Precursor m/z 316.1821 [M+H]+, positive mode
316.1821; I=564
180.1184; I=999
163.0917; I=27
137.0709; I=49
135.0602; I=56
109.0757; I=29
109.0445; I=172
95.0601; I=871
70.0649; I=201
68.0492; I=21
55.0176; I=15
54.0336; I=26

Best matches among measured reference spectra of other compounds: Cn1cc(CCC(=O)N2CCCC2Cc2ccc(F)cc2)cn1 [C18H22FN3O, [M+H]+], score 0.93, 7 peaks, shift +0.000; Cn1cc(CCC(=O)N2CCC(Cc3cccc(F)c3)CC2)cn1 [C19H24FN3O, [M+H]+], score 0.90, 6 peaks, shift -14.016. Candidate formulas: C18H22FN3O (+0.4 ppm), C21H21N3 (+4.0 ppm), C13H22F5N3 (+4.6 ppm); 10 CHNOPSFCl formulas within 5 ppm. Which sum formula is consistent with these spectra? C18H22FN3O. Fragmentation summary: 180.1184 C11H15FN+, 135.0602 C9H8F+, 109.0445 C7H6F+, 95.0601 C5H7N2+, 70.0649 C4H8N+. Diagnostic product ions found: 109.0445 = fluorobenzyl, 70.0649 = pyrrolinium (proline/pyrrolidine immonium). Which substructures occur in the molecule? amide; benzene ring; pyrrolidine; pyrazole; aryl fluoride. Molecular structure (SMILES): Cn1cc(CCC(=O)N2CCCC2Cc2cccc(F)c2)cn1. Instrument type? Orbitrap ID-X. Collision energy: merged NCE 20/30/60.
